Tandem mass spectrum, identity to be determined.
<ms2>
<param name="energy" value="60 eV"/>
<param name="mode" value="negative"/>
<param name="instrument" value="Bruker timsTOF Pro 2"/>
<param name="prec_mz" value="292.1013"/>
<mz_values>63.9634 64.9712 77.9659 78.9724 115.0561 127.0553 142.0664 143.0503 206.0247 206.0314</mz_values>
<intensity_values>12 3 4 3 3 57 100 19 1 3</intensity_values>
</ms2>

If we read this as [M-H]-, the neutral should be 292.1013 + 1.0073 = 293.1086 Da.
Against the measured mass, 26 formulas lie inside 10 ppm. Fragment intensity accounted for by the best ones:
C15H19NO3S 0.0 ppm, 98%
C13H13F2N5O -0.8 ppm, 89%
C15H17ClFN3 -3.2 ppm, 91%
C9H20N5O2PS +3.6 ppm, 98%
C8H16FN7O2S +5.3 ppm, 98%
Result: C15H19NO3S (0.0 ppm, RDBE 7). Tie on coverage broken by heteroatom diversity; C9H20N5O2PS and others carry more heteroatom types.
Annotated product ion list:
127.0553 C10H7-, loss of C5H11NO3S
77.9659 NO2S-, loss of C15H18O
63.9634 O2S-, loss of C15H18NO
Fragments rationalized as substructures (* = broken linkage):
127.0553 *c1cccc2ccccc12
77.9659 *NS(*)(=O)=O
Output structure c1ccc(S(=O)(=O)NC(C)C(C)CO)c2ccccc12, formula C15H19NO3S.
